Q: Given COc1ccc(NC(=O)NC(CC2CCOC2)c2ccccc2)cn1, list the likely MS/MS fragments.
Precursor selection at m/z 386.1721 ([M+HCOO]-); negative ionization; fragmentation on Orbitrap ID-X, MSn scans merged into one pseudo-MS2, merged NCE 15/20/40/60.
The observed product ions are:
44.9978 16
108.0327 100 C5H4N2O-
110.0612 6 C6H8NO-
123.0564 77 C6H7N2O-
216.1027 9 C13H14NO2-
340.1664 91 C19H22N3O3-
